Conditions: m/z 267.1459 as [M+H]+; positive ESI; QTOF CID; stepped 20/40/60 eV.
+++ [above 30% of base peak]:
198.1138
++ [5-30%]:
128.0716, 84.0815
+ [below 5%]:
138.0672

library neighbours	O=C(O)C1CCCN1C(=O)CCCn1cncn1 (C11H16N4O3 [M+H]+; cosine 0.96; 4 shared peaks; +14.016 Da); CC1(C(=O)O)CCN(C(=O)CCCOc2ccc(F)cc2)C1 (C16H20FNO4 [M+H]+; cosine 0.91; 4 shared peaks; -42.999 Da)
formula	C12H18N4O3
fragments	198.1138 C10H16NO3+; 128.0716 C6H10NO2+; 84.0815 C5H10N+
diagnostic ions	84.0815 = tetrahydropyridinium (piperidine type)
smiles	n1cncn1CCCC(=O)N1CCCCC1C(=O)O
name	1-[4-(1H-1,2,4-triazol-1-yl)butanoyl]piperidine-2-carboxylic acid
